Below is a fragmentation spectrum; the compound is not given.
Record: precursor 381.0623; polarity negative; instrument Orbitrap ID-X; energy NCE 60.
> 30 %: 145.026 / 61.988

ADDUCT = [M+Cl]-
NEUTRAL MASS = 346.0929
PRECURSOR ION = C18H13ClF3N2O2-
FRAGMENTS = 145.026 C7H4F3-
FORMULA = C18H13F3N2O2
RDBE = 12
GROUPS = amide, benzene ring, pyridine, furan, trifluoromethyl
SMILES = O=C(NCc1ccc(-c2ccco2)nc1)c1cccc(C(F)(F)F)c1
